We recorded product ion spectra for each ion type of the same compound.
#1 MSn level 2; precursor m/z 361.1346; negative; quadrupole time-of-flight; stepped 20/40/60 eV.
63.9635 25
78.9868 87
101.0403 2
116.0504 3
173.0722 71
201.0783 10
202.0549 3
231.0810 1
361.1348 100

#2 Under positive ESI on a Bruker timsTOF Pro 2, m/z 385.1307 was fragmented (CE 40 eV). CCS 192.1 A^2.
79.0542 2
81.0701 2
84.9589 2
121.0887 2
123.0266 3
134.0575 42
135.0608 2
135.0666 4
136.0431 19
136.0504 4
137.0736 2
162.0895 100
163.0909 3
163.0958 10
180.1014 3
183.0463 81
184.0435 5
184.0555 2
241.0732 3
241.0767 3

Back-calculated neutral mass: 362.1419 from 361.1346 as [M-H]-, 362.1415 from 385.1307 as [M+Na]+.
Question: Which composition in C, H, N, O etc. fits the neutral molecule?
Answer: C17H22N4O3S
Question: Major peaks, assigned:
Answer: from the [M-H]- precursor, 201.0783 C10H9N4O-; 78.9868 CH3O2S-; 63.9635 O2S-
Question: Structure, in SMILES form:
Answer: CS(=O)(=O)C1CCCCC1NC(=O)Cn1cc(-c2ccccc2)nn1
